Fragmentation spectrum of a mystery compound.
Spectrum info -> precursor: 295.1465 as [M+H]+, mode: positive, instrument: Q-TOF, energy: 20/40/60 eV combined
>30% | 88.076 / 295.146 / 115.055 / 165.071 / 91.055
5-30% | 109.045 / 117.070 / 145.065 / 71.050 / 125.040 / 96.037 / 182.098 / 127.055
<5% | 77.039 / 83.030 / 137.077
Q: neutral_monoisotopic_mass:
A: 294.1380
Q: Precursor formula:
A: C15H20FN2O3+
Q: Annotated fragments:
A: 165.071 C10H10FO+, 117.070 C9H9+, 115.055 C9H7+, 109.045 C7H6F+, 88.076 C4H10NO+
Q: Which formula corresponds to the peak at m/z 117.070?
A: C9H9+
Q: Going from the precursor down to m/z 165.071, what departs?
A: C5H10N2O2
Q: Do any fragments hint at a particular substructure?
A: 109.045 = fluorobenzyl
Q: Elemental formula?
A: C15H19FN2O3
Q: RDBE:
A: 7
Q: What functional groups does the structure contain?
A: urea; benzene ring; aryl fluoride
Q: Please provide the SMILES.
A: O=C(NCc1cccc(OC2CC2)c1F)NC1CCOC1
